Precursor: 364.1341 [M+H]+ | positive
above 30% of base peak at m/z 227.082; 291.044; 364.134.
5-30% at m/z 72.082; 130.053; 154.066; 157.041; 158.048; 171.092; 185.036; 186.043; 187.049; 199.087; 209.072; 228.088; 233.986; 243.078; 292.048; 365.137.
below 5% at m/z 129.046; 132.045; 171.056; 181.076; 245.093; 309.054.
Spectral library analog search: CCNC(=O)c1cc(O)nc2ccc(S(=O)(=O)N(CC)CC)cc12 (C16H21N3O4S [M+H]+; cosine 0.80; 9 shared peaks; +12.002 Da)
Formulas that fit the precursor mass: C15H15F2N7O2 (+3.6 ppm), C17H21N3O4S (+4.3 ppm), C20H18ClN5 (+4.8 ppm), C18H22FN3S2 (+8.0 ppm); 93 CHNOPSFCl formulas within 10 ppm
Predicted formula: C17H21N3O4S
Enter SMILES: C=CCNC(=O)c1cc(O)nc2ccc(S(=O)(=O)N(CC)CC)cc12
MS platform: Bruker timsTOF Pro 2
CE: 20/40/60 eV combined
